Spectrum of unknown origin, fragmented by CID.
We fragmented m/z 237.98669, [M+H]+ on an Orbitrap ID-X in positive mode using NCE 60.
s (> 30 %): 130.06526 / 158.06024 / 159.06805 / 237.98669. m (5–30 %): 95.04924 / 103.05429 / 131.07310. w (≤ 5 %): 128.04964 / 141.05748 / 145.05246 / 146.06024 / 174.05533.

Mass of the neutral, [M+H]+ basis: 237.98669 - 1.0073 = 236.9794 Da
Allowing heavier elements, C10H8BrNO fits at +2.1 ppm (RDBE 7).
Which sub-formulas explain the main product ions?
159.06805 C10H9NO+, loss of a bromine radical (Br)
158.06024 C10H8NO+, loss of hydrogen bromide (BrH)
131.07310 C9H9N+, loss of CBrO
130.06526 C9H8N+, loss of CHBrO
128.04964 C9H6N+, loss of CH3BrO
Fragment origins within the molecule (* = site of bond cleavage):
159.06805 *c1cc(C)c2cccnc2c1O
158.06024 *c1cc(C)c2cccnc2c1O
Verdict: Tilbroquinol, formula C10H8BrNO, SMILES Cc1cc(Br)c(O)c2ncccc12.
